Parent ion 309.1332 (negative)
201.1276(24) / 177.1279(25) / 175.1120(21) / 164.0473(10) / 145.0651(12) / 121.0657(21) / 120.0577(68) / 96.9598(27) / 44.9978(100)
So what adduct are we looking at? [M+HCOO]-
Which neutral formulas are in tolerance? C16H21FS (+0.7 ppm), C10H21ClN4O2 (-1.2 ppm), C15H20O4 (-4.4 ppm); 7 CHNOPSFCl formulas within 5 ppm
Formula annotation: C15H20O4
Label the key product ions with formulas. 201.1276 C14H17O-, 177.1279 C12H17O-, 175.1120 C12H15O-, 164.0473 C9H8O3-, 145.0651 C10H9O-, 121.0657 C8H9O-, 120.0577 C8H8O-, 44.9978 CHO2-
Chemical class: Terpene lactones
Groups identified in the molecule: lactone, alcohol
Structure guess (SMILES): CC1=C2CC(C)(C)CC2C(O)C2=C(C1)C(=O)OC2O
Any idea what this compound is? Blennin B
Detected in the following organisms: Lactarius blennius
Which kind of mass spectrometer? Orbitrap ID-X
Which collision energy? NCE 60%
